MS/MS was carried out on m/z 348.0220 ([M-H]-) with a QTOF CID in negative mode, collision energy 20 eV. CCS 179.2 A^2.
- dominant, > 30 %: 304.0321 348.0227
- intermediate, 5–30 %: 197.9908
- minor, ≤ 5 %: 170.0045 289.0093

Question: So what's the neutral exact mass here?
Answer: 349.0290
Question: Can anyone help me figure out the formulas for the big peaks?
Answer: 304.0321 C11H14NO5S2-, 197.9908 C4H8NO4S2-
Question: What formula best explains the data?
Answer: C12H15NO7S2
Question: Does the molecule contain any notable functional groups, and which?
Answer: carboxylic acid, sulfone, methoxy, sulfonamide, benzene ring
Question: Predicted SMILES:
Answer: COc1cc(C(=O)O)ccc1S(=O)(=O)N1CCS(=O)(=O)CC1
